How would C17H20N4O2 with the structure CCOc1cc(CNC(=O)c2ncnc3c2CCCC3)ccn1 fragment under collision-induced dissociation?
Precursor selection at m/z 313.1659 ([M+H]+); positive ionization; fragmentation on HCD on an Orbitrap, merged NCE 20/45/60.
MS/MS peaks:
79.0542[28%]|80.0494[15%] <C5H6N+>|106.0651[12%] <C7H8N+>|108.0443[10%] <C6H6NO+>|124.0631[4%] <C6H8N2O+>|133.0760[52%] <C8H9N2+>|179.0816[12%] <C9H11N2O2+>|239.1293[4%] <C14H15N4+>|241.1449[4%] <C14H17N4+>|267.1244[13%] <C15H15N4O+>|285.1349[24%] <C15H17N4O2+>|313.1660[100%] <C17H21N4O2+>
